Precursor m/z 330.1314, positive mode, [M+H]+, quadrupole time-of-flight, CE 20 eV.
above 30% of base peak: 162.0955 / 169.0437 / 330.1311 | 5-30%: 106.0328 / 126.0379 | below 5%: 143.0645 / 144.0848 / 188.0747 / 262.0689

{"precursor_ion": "C14H24N3O2S2+", "formula": "C14H23N3O2S2", "smiles": "CCc1cnc(CNC(=O)N2CCS(=O)C(C)(C)CC2)s1"}
